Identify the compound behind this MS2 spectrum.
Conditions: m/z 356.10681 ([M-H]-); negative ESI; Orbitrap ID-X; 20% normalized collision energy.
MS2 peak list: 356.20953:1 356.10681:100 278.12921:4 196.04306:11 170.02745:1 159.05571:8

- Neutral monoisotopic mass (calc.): 357.1147
- Parent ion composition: C18H18N3O3S-
- Identify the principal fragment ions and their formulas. 278.12921 C17H16N3O-, 196.04306 C9H10NO2S-, 159.05571 C9H7N2O-
- What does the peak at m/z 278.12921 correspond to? C17H16N3O-
- For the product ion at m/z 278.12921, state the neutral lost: CH2O2S
- State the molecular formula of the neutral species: C18H19N3O3S
- What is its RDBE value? 11
- Annotated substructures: amide, aniline nitrogen, nitrile, sulfonamide, benzene ring
- Enter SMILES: CC(NC(=O)c1cccc(CC#N)c1)c1ccccc1NS(C)(=O)=O
